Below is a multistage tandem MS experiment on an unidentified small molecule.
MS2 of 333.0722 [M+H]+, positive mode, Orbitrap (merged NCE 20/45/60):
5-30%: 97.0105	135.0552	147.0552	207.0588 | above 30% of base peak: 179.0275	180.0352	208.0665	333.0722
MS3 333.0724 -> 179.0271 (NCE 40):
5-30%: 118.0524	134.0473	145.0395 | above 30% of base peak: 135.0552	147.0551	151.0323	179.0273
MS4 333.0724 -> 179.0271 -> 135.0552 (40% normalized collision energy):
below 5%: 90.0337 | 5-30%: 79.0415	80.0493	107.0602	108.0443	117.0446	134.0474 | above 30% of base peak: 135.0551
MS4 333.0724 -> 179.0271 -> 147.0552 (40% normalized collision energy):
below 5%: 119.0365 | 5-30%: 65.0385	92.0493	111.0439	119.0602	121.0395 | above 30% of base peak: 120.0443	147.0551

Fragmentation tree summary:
C16H17N2O2S2+ -(C8H10OS)-> C8H7N2OS+ -(CS)-> C7H7N2O+
C16H17N2O2S2+ -(C8H10OS)-> C8H7N2OS+ -(S)-> C8H7N2O+
formula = C16H16N2O2S2
name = 2-[(5-ethoxy-1-methyl-1H-benzimidazol-2-yl)sulfanyl]-1-(2-thienyl)ethanone
smiles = CCOc1ccc2c(c1)nc(SCC(=O)c1cccs1)n2C
